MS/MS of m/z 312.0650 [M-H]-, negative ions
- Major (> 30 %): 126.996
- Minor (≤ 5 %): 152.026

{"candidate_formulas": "C13H16FN3OS2 (+1.3 ppm), C14H16ClNO5 (+1.8 ppm), C11H21FNO2PS2 (-4.0 ppm), C11H7F4N7 (+7.6 ppm); 60 CHNOPSFCl formulas within 10 ppm", "formula": "C14H16ClNO5", "precursor_ion": "C14H15ClNO5-", "smiles": "CC(Oc1ccc(Cl)cc1)C(=O)N1CCOC(C(=O)O)C1", "name": "4-[2-(4-chlorophenoxy)propanoyl]morpholine-2-carboxylic acid", "instrument": "Bruker timsTOF Pro 2", "collision_energy": "60 eV", "ccs": "170.9"}
